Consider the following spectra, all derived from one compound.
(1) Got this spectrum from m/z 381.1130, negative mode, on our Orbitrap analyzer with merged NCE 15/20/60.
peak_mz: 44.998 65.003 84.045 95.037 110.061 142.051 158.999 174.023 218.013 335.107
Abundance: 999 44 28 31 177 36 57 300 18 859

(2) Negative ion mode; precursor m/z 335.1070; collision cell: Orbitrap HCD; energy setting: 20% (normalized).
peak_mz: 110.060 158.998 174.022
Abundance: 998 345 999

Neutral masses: 336.1148 from 381.1130 as [M+HCOO]-, 336.1143 from 335.1070 as [M-H]-.
Formula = C16H20N2O4S
Smiles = CN(C)S(=O)(=O)c1ccc(C(=O)NCCCc2ccccc2)o1
